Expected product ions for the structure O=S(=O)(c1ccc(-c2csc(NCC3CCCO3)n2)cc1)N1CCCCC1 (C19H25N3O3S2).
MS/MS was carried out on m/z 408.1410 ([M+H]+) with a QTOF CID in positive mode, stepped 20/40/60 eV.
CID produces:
tall, over 30% at m/z 408.1418 [C19H26N3O3S2+].
medium, 5 to 30% at m/z 84.0810 [C5H10N+]	85.0651 [C5H9O+]	175.0326 [C9H7N2S+]	176.0404 [C9H8N2S+]	324.0839 [C14H18N3O2S2+]	336.0838 [C15H18N3O2S2+].
short, up to 5% at m/z 188.0403.
Collision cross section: 204.4
